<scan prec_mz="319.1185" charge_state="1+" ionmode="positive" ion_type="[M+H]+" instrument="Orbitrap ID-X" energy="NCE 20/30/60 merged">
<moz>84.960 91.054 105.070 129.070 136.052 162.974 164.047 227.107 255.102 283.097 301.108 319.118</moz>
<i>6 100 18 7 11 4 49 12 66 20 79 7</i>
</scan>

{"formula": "C17H18O6", "smiles": "O=c1cc(CCc2ccccc2)oc2c1C(O)C(O)C(O)C2O", "name": "Agarotetrol"}
